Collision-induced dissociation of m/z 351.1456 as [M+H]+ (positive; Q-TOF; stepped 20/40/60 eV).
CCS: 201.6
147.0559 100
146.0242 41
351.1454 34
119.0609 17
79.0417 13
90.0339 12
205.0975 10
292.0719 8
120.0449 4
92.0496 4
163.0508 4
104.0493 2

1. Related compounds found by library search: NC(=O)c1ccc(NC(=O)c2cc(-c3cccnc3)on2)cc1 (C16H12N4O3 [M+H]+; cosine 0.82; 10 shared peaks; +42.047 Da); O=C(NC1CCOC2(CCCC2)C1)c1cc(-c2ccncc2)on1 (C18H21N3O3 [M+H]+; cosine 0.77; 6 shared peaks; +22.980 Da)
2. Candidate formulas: C19H18N4O3 (+1.2 ppm), C11H22N6O5S (+3.1 ppm), C14H18F4N4O2 (+5.0 ppm), C11H23ClN8OS (-5.9 ppm), C10H25F2N4O3PS (+8.6 ppm); 75 CHNOPSFCl formulas within 10 ppm
3. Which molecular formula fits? C19H18N4O3
4. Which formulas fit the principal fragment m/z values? 147.0559 C8H7N2O+; 146.0242 C8H4NO2+; 119.0609 C7H7N2+
5. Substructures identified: amide; benzene ring; pyridine
6. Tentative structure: CCCNC(=O)c1ccccc1NC(=O)c1cc(-c2ccncc2)on1
